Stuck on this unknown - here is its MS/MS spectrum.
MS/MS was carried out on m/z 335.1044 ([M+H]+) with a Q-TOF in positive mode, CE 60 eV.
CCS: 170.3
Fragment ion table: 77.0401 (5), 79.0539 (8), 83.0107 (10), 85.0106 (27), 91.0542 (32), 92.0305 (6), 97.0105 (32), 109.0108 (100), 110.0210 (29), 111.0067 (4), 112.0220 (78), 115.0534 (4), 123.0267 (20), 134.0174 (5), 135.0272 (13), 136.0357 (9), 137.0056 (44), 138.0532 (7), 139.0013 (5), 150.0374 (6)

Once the [M+H]+ adduct is accounted for, M = 335.1044 - 1.0073 = 334.0971 Da.
Of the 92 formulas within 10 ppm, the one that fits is C14H17F3N2O2S (+2.5 ppm, RDBE 6).
Breaking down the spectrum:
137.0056 C7H5OS+, loss of C7H13F3N2O
123.0267 C7H7S+, loss of C7H11F3N2O2
112.0220 C5H6NS+, loss of C9H12F3NO2
110.0210 C3H3F3N+, loss of C11H15NO2S
109.0108 C6H5S+, loss of C8H13F3N2O2
97.0105 C5H5S+, loss of C9H13F3N2O2
85.0106 C4H5S+, loss of C10H13F3N2O2
These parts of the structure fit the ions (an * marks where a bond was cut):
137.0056 *C(=O)CC(*)c1cccs1
112.0220 *NC(*)c1cccs1
109.0108 *CC(*)c1cccs1
97.0105 *C(*)c1cccs1
Compound: CC(=O)NC(CC(=O)N(CC(F)(F)F)C1CC1)c1cccs1; Formula: C14H17F3N2O2S
